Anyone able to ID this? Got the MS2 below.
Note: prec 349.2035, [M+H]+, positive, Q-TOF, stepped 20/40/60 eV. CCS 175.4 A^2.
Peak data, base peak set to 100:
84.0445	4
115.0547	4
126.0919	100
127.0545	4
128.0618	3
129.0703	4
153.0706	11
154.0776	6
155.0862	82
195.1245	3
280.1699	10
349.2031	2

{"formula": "C21H24N4O", "smiles": "c12ccccc1ccc(C(C)N(C(=O)CCCn1cncn1)C1CC1)c2"}
